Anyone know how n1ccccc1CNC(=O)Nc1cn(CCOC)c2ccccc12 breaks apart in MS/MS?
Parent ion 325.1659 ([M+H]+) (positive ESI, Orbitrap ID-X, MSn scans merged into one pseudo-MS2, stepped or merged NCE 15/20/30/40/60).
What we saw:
tall, over 30%: m/z 325.1658 217.0972 185.0709 135.0551 110.0599 109.0758 65.0385
medium, 5 to 30%: m/z 143.0602
